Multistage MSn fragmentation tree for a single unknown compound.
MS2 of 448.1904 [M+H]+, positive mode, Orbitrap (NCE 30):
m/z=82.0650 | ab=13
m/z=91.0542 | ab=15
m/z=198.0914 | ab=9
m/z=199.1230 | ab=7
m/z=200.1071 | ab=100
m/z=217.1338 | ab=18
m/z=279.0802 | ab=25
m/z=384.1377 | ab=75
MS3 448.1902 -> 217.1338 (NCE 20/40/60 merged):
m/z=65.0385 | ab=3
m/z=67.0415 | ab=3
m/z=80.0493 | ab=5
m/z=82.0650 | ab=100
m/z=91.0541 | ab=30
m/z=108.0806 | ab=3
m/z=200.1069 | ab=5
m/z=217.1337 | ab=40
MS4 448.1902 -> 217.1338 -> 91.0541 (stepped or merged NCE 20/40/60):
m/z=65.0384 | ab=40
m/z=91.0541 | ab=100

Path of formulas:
C22H30N3O5S+ -(C9H13NO4S)-> C13H17N2O+ -(C6H10N2O)-> C7H7+
Q: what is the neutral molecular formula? C22H29N3O5S. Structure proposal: CCOC(=O)c1c(C)[nH]c(C)c1S(=O)(=O)N1CCC(C(=O)NCc2ccccc2)CC1. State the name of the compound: ETHYL 4-{[4-(BENZYLCARBAMOYL)PIPERIDIN-1-YL]SULFONYL}-2,5-DIMETHYL-1H-PYRROLE-3-CARBOXYLATE.
